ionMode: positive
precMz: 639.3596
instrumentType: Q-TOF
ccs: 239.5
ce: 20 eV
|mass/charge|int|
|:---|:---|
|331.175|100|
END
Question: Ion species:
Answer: [2M+Na]+
Question: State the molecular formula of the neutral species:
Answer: C15H24N4O3
